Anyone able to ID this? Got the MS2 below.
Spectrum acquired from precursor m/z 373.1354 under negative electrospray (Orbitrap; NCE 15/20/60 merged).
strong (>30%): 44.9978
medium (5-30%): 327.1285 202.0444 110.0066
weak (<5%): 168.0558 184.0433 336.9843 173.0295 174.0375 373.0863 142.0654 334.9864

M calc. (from [M+HCOO]-): 373.1354 - 44.9982 = 328.1372 Da
Got 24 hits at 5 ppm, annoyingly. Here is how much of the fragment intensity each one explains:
C15H25N2O2PS -0.7 ppm, 97%
C16H25ClN2OS -1.3 ppm, 97%
C17H20N4OS +4.3 ppm, 97%
Tie-break: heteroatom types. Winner C17H20N4OS (+4.3 ppm, RDBE 10); runner-up C15H25N2O2PS needs more element kinds.
Here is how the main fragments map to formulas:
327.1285 C17H19N4OS-, loss of formic acid from the adduct (CH2O2)
202.0444 C10H8N3S-, loss of C8H13NO3
110.0066 C5H4NS-, loss of C13H17N3O3
Possible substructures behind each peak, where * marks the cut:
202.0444 *CSc1ccc(-c2ccncc2)nn1
Formula C17H20N4OS - structure O=C(CSc1ccc(-c2ccncc2)nn1)NC1CCCCC1.
Be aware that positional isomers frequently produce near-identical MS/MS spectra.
